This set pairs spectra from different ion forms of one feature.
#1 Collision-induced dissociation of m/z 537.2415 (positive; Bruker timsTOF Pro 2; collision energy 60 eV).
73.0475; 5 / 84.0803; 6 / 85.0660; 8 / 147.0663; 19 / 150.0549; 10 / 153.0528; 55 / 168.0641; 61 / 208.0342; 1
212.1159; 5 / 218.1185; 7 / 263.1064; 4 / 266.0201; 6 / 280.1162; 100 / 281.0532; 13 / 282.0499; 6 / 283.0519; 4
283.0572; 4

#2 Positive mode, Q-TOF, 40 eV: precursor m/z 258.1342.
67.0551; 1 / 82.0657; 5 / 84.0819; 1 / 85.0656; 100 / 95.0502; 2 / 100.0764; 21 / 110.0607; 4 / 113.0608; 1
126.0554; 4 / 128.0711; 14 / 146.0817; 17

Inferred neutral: 257.1261 from 537.2415 as [2M+Na]+, 257.1269 from 258.1342 as [M+H]+
{"formula": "C12H19NO5", "fragments": "from the [M+H]+ precursor, 146.0817 C6H12NO3+; 128.0711 C6H10NO2+; 100.0764 C5H10NO+; 85.0656 C5H9O+; 82.0657 C5H8N+", "smiles": "CC1(C(=O)N2CCCC(O)(C(=O)O)C2)CCCO1", "name": "3-hydroxy-1-(2-methyloxolane-2-carbonyl)piperidine-3-carboxylic acid"}
